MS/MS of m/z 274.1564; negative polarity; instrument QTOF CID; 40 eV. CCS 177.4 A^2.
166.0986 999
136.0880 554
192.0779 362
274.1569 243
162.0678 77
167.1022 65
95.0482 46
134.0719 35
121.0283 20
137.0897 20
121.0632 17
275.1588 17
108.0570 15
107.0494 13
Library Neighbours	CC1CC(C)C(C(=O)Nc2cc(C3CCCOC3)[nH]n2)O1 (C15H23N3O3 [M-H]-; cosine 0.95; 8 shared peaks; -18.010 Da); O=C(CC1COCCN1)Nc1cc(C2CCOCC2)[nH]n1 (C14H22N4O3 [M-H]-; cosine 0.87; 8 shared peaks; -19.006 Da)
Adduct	[M-H]-
Neutral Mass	275.1634
Formula	C15H21N3O2
Smiles	O=C(Nc1cc(C2CCCOC2)[nH]n1)C1C2CCCC21
